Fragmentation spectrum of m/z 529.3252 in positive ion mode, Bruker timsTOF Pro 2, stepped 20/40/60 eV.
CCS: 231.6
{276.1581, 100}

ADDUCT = [2M+Na]+
FORMULA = C14H23NO3
RDBE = 4
